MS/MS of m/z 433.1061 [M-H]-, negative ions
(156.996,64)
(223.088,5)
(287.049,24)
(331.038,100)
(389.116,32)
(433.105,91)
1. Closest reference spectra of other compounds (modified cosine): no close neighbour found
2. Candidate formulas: C20H22N2O7S (-3.2 ppm), C23H24ClFO3S (+3.5 ppm), C17H24Cl2F4N2O2 (-4.0 ppm); 142 CHNOPSFCl formulas within 5 ppm
3. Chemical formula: C20H22N2O7S
4. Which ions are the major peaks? 389.116 C19H21N2O5S-; 331.038 C15H11N2O5S-; 156.996 C6H5O3S-
5. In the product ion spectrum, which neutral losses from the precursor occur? CO2 (carbon dioxide) to 389.116
6. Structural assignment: c1ccc(NS(=O)(=O)c2ccc(OC(=O)C(C)(C)C)cc2)c(C(=O)NCC(=O)O)c1
7. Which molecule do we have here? Sivelestat
8. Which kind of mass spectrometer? Orbitrap ID-X
9. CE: NCE 20%
